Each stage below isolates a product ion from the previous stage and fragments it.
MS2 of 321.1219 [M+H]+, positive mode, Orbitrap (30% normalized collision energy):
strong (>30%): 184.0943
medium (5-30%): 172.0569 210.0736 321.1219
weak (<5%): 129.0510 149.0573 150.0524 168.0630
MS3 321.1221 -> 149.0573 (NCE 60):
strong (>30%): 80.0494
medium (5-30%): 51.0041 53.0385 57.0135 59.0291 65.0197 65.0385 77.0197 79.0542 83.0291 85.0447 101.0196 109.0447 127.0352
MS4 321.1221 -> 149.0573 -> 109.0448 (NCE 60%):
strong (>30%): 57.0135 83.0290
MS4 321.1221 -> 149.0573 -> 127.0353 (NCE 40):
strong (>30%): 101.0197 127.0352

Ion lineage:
C14H17F4N2O2+ -(C7H9FN2O2)-> C7H8F3+ -(F2H2)-> C7H6F+
C14H17F4N2O2+ -(C7H9FN2O2)-> C7H8F3+ -(FH3)-> C7H5F2+
Question: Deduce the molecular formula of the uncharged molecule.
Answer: C14H16F4N2O2
Question: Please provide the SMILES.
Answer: O=C(Nc1cccc(F)c1)N1CCC(C(O)C(F)(F)F)CC1
